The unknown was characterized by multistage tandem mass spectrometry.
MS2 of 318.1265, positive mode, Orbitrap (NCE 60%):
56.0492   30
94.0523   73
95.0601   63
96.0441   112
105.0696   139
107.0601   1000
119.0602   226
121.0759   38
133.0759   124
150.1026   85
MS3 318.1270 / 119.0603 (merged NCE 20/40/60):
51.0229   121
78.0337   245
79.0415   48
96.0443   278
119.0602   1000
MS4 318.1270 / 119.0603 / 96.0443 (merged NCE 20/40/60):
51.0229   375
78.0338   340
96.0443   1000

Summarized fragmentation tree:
C16H20N3O2S+, minus C9H13NO2S gives C7H7N2+
So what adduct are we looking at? [M+H]+. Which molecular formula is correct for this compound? C16H19N3O2S. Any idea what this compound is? 2-phenyl-N-[1-(pyridin-2-yl)azetidin-3-yl]ethane-1-sulfonamide. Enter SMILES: O=S(=O)(CCc1ccccc1)NC1CN(c2ccccn2)C1.
